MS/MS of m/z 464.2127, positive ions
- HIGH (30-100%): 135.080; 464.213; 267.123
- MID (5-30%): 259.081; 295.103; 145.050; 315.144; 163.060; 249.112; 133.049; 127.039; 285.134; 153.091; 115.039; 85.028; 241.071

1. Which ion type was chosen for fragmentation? [M+NH4]+
2. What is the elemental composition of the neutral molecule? C20H30O11
3. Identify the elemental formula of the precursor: C20H34NO11+
4. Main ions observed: 315.144 C15H23O7+, 295.103 C11H19O9+, 267.123 C14H19O5+, 259.081 C11H15O7+, 249.112 C14H17O4+, 163.060 C6H11O5+, 145.050 C6H9O4+, 135.080 C9H11O+
5. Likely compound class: Carbohydrates and carbohydrate conjugates
6. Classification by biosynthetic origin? Shikimates and Phenylpropanoids; Phenylethanoids (C6-C2); Phenylethanoids
7. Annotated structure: COc1ccc(CCOC2OC(COC3OCC(O)C(O)C3O)C(O)C(O)C2O)cc1
8. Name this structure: 2-(4-methoxyphenyl)ethyl 6-O-a-L-arabinopyranosyl-b-D-glucopyranoside
9. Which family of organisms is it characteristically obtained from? Crassulaceae
10. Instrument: Orbitrap ID-X
11. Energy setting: NCE 15
